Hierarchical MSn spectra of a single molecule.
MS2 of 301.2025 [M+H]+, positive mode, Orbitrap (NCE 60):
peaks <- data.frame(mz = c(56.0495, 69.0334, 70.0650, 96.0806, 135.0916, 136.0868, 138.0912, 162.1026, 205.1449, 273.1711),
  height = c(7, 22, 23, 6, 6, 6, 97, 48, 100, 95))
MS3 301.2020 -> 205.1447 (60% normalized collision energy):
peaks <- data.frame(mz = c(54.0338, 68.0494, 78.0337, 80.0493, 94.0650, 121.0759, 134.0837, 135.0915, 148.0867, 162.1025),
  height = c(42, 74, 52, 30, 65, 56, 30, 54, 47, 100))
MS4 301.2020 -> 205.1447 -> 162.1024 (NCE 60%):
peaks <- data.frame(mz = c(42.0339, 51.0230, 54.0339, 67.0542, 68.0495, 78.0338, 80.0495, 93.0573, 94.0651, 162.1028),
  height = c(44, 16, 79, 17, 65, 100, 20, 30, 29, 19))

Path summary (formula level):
C17H25N4O+ -(C6H8O)-> C11H17N4+ -(C2H5N)-> C9H12N3+
- Chemical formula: C17H24N4O
- Inferred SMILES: Cc1nc(C2CCC2)cc(N2CCN(C(=O)C3CC3)CC2)n1
